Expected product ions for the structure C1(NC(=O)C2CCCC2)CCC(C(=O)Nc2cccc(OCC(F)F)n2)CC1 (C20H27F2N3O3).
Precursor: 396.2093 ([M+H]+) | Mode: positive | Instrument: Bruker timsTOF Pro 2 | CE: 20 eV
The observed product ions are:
- LARGE: 126.0918 [C7H12NO+]; 396.2097 [C20H28F2N3O3+]
- MEDIUM: 175.0685 [C7H9F2N2O+]; 222.1493 [C13H20NO2+]; 282.1413 [C14H18F2N3O+]; 378.1976 [C20H26F2N3O2+]
- SMALL: 283.1387
